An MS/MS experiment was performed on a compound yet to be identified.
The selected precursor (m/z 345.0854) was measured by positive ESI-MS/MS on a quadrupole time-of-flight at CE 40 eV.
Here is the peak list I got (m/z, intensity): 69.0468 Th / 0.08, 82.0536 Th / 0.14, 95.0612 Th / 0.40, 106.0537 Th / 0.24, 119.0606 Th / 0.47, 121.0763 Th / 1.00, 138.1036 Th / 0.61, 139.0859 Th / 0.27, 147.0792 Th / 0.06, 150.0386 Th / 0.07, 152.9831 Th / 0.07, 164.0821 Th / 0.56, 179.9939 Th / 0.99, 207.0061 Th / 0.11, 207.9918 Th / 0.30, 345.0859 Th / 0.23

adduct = [M+H]+
neutral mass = 344.0766
precursor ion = C16H17N4OS2+
formula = C16H16N4OS2
groups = amide; thiophene; imidazole; thiazole
smiles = c1cnc2n1CC(NC(=O)Cc1csc(-c3ccsc3)n1)CC2
